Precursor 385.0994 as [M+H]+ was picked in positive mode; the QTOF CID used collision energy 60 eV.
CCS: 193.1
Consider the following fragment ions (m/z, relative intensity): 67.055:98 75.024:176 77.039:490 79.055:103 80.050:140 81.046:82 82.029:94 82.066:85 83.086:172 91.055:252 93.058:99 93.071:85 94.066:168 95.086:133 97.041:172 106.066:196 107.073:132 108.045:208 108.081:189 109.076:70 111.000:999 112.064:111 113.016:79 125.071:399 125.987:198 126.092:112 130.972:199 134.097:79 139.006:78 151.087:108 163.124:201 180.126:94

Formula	C17H21ClN2O4S
Fragments	130.972 C5H4ClS+; 125.071 C6H9N2O+; 111.000 C6H4Cl+; 108.081 C7H10N+; 108.045 C6H6NO+; 106.066 C7H8N+; 91.055 C7H7+; 77.039 C6H5+
Diagnostic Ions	77.039 = phenyl
Smiles	COc1ccc(Cl)cc1S(=O)(=O)Nc1onc(C2CCCCC2)c1C
